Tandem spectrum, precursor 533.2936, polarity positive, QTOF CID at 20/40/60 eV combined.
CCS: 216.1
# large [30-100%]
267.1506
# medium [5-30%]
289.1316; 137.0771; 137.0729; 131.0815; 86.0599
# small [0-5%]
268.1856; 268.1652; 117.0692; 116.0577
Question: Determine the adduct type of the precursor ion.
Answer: [2M+H]+
Question: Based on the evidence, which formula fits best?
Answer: C14H19FN2O2
Question: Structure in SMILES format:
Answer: C1(C(=O)NC(C)c2ccc(C)c(F)c2)CC(O)CN1
